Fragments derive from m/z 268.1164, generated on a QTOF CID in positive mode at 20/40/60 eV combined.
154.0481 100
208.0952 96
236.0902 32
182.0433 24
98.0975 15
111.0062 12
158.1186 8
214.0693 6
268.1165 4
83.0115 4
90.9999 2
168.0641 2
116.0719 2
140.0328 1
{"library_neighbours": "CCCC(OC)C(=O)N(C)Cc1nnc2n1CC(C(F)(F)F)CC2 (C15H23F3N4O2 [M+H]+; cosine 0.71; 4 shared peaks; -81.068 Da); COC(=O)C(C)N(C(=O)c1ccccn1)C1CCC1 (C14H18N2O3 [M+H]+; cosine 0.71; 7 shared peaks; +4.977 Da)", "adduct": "[M+H]+", "candidate_formulas": "C11H16F3NO3 (+3.4 ppm), C9H21N3O2S2 (+6.0 ppm), C14H21NS2 (-9.1 ppm); 14 CHNOPSFCl formulas within 10 ppm", "formula": "C11H16F3NO3", "precursor_ion": "C11H17F3NO3+", "fragments": "236.0902 C10H13F3NO2+; 208.0952 C9H13F3NO+; 182.0433 C6H7F3NO2+; 154.0481 C5H7F3NO+; 98.0975 C6H12N+", "neutral_losses": "CH4O (methanol) to 236.0902", "smiles": "FC(F)(F)CC(=O)N(C1CCC1)C(C)C(=O)OC"}
